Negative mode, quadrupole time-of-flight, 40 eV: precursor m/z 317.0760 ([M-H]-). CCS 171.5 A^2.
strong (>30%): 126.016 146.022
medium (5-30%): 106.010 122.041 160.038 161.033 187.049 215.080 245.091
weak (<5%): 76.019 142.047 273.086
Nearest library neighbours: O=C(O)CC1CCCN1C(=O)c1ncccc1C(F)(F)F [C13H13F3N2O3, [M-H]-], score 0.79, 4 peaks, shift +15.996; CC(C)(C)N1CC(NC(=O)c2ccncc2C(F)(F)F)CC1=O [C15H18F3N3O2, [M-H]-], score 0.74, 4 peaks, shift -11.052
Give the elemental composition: C13H13F3N2O4
Molecular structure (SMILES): O=C(NC1(C(=O)O)CCOCC1)c1ccc(C(F)(F)F)cn1
